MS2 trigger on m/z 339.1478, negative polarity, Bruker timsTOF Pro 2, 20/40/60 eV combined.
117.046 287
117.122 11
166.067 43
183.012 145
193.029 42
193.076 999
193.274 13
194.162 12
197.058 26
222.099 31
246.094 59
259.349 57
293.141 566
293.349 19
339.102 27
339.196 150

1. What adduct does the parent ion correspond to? [M+HCOO]-
2. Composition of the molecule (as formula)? C17H18N4O
3. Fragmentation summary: 293.141 C17H17N4O-; 193.076 C13H9N2-; 117.046 C7H5N2-
4. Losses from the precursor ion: CH2O2 (formic acid from the adduct) to 293.141
5. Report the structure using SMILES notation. CCNC(=O)NCc1ccc(-n2cnc3ccccc32)cc1
